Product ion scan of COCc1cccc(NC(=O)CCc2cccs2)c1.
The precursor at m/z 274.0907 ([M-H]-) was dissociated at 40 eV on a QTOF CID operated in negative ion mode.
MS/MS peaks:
Mass: 82.997 104.052 105.059 106.066 109.012 111.028 136.078 137.007 146.060 168.045 274.085
rel_int: 26 7 10 63 11 100 88 3 3 4 3
CCS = 171.3
